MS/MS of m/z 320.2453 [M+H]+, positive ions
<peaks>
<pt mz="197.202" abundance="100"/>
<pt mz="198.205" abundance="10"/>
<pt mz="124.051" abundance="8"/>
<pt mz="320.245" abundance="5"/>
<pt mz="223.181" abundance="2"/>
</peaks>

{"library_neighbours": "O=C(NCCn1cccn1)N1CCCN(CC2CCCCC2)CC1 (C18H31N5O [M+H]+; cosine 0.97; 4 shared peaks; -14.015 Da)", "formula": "C17H29N5O", "smiles": "Cn1ccc(NC(=O)N2CCCN(CC3CCCCC3)CC2)n1", "instrument": "Bruker timsTOF Pro 2", "collision_energy": "20 eV", "ccs": "179.6"}
